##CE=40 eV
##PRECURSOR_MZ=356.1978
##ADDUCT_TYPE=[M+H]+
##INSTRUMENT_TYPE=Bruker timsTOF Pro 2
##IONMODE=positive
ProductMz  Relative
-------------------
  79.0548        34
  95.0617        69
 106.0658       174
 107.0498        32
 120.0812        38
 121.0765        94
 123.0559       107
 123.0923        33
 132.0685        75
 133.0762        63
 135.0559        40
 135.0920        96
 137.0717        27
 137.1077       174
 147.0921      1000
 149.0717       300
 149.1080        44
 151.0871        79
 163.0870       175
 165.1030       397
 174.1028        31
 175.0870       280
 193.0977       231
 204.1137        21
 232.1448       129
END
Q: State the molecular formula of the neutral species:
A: C20H25N3O3
Q: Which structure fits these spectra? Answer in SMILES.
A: CC1COc2ccccc2CN1C(=O)c1cn(C)nc1C1CCOCC1
